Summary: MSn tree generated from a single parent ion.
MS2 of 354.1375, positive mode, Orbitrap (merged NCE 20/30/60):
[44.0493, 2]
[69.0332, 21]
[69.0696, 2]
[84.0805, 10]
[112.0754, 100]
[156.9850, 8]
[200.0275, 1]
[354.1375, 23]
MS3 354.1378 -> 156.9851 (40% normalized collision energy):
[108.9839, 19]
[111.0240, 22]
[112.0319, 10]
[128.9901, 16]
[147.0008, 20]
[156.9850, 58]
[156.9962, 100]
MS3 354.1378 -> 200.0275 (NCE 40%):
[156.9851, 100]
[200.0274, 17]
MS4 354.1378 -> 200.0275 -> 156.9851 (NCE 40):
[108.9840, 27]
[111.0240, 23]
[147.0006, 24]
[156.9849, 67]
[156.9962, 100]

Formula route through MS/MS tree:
C17H22ClFN3O2+ -(C10H19N3O)-> C7H3ClFO+
C17H22ClFN3O2+ -(C8H14N2O)-> C9H8ClFNO+ -(C2H5N)-> C7H3ClFO+
- Which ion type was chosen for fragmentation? [M+H]+
- Give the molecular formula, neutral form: C17H21ClFN3O2
- Output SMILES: O=C1CCCN1CCN1CCN(C(=O)c2ccc(Cl)cc2F)CC1
